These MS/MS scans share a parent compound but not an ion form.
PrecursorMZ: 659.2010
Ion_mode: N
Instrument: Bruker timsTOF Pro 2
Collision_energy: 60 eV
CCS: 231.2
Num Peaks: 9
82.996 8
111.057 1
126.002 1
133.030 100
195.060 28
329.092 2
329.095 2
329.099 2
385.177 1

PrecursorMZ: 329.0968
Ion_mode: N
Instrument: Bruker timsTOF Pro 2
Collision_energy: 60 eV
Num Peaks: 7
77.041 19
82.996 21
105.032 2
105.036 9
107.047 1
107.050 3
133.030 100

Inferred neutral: 330.1041 from 659.2010 as [2M-H]-, 330.1041 from 329.0968 as [M-H]-
Molecular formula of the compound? C17H18N2O3S
Annotate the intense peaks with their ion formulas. from the [2M-H]- precursor, 195.060 C9H11N2OS-, 133.030 C8H5O2-, 82.996 C4H3S-
Inferred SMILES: O=C(Cc1ccccc1O)N1CCN(C(=O)c2ccsc2)CC1
State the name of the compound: 2-(2-hydroxyphenyl)-1-[4-(thiophene-3-carbonyl)piperazin-1-yl]ethan-1-one
